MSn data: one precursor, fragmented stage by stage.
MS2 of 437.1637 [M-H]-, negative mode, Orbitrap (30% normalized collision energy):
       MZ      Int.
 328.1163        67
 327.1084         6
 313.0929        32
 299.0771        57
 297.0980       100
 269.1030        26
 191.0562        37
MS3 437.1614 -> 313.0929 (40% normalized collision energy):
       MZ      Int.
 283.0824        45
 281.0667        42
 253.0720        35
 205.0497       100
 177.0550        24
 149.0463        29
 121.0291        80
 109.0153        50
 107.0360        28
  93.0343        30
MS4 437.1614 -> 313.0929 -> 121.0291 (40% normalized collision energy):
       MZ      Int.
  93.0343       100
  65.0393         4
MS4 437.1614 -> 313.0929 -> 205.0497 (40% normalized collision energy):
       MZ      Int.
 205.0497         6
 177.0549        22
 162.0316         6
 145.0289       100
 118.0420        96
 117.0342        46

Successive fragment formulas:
C23H22FN4O4- -(C8H9F)-> C15H13N4O4-
1. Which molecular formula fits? C23H23FN4O4
2. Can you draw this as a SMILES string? CCOc1cc(C2C(C(=O)OC)=C(C)Nc3ncnn32)ccc1OCc1ccccc1F
